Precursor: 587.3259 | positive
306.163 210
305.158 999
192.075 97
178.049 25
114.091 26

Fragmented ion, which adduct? [2M+Na]+
Formula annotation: C13H22N4O3
Note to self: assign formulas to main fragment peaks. 305.158 C13H22N4NaO3+; 192.075 C7H11N3NaO2+
Annotated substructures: amide, methoxy, tertiary amine, pyrrolidine, pyrazole
What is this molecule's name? (2S,4S)-4-methoxy-N-[1-(2-methoxyethyl)-1H-pyrazol-3-yl]-1-methylpyrrolidine-2-carboxamide
Translate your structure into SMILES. COCCn1ccc(NC(=O)C2CC(OC)CN2C)n1
Instrument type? Bruker timsTOF Pro 2
Energy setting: 60 eV
Collision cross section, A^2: 233.2
